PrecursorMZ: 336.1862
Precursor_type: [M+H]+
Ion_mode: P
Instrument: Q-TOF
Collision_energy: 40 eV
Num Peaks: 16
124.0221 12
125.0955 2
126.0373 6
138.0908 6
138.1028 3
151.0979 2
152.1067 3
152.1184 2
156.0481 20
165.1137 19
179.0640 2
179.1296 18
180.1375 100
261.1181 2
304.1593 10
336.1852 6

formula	C16H25N5OS
smiles	c1(C(C)OC)nc(CN2CCn3c(nnc3C(C)(C)C)C2)cs1
